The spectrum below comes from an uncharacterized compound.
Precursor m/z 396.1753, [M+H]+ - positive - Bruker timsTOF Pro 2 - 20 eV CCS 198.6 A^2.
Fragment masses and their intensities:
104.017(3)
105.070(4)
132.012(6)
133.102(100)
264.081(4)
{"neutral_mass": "395.1667", "precursor_ion": "C22H26N3O2S+", "fragments": "133.102 C10H13+; 105.070 C8H9+; 104.017 C3H6NOS+", "formula": "C22H25N3O2S", "rdbe": "12", "groups": "amide, thioether, benzene ring", "smiles": "CCc1ccc(C(C)NC(=O)CSCc2nc(-c3ccccc3C)no2)cc1", "name": "N-[1-(4-ethylphenyl)ethyl]-2-({[3-(2-methylphenyl)-1,2,4-oxadiazol-5-yl]methyl}sulfanyl)acetamide"}
